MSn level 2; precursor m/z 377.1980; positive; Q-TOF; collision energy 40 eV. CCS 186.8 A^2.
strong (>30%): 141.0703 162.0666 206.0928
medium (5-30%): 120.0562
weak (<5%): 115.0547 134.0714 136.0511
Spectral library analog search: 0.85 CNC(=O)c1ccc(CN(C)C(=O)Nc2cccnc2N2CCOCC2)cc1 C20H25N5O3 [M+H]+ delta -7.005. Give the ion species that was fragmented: [M+H]+. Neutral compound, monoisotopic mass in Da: 376.1899. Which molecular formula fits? C22H24N4O2. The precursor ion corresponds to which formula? C22H25N4O2+. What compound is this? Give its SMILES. CN(Cc1cccc2ccccc12)C(=O)Nc1cccnc1N1CCOCC1. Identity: 3-methyl-1-[2-(morpholin-4-yl)pyridin-3-yl]-3-[(naphthalen-1-yl)methyl]urea.
